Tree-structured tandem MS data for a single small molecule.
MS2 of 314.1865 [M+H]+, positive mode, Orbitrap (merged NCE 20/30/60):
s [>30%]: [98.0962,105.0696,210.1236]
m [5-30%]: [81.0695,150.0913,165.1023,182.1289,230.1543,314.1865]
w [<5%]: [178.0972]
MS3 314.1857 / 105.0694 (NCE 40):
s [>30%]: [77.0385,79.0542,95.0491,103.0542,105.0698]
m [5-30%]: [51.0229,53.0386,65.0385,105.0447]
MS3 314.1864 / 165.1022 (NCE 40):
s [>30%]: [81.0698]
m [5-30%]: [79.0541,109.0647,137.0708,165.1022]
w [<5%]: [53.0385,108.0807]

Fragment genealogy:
C18H24N3O2+, minus C10H15N3O2 gives C8H9+
C18H24N3O2+, minus C9H11NO gives C9H13N2O+
Q: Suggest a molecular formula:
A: C18H23N3O2
Q: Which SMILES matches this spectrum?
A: Cc1noc(C2(NC(=O)Cc3ccccc3C)CCCCC2)n1
